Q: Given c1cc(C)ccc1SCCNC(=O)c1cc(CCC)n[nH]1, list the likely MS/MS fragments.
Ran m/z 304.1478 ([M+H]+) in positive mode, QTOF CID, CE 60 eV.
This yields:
77.0394 (28) = C6H5+, 79.0550 (42) = C6H7+, 107.0484 (5), 108.0031 (4) = C6H4S+, 108.0324 (8) = C5H4N2O+, 123.0268 (100) = C7H7S+
136.0873 (20) = C7H10N3+, 137.0714 (24) = C7H9N2O+
CCS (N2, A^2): 176.3
